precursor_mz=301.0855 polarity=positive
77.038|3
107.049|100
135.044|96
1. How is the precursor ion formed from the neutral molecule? [M+H]+
2. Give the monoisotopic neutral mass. 300.0780
3. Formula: C12H16N2O5S
4. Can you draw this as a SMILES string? c1cc(CNS(=O)(=O)N2CCOCC2)ccc1C(=O)O
5. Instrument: Bruker timsTOF Pro 2
6. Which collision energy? 40 eV
7. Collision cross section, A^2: 158.8
